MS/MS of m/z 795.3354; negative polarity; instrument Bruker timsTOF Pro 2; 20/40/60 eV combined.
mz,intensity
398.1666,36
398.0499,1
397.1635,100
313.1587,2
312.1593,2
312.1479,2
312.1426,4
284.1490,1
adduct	[2M-H]-
neutral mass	398.1703
formula	C19H22N6O4
groups	amide; piperidine; pyrazole
smiles	Cc1cc(C(=O)Nc2cnn(CC3CCCCN3C(=O)c3cc(C)no3)c2)on1
